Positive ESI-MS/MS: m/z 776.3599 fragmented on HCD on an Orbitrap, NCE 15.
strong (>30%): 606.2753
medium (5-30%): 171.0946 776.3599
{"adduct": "[M+H]+", "neutral_mass": "775.3550", "formula": "C40H53N7O5S2", "fragments": "171.0946 C8H15N2S+", "class": "Amino acids, peptides, and analogues", "name": "Cobicistat", "smiles": "CC(C)c1nc(CN(C)C(=O)NC(CCN2CCOCC2)C(=O)NC(CCC(Cc2ccccc2)NC(=O)OCc2cncs2)Cc2ccccc2)cs1"}
